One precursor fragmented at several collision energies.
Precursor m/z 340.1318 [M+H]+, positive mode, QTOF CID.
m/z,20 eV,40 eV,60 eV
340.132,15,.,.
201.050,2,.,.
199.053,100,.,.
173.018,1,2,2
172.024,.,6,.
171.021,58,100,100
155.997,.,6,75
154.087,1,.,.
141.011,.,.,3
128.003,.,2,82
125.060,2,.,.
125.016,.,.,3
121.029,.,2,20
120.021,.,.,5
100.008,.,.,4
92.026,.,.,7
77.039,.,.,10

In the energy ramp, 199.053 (C10H12ClO2+) starts as the base peak and 171.021 (C8H8ClO2+) ends as it.
formula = C17H22ClNO4
smiles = CCOc1c(Cl)cc(CNC(=O)C2CC23CCOC3)cc1OC
name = N-[(3-chloro-4-ethoxy-5-methoxyphenyl)methyl]-5-oxaspiro[2.4]heptane-1-carboxamide
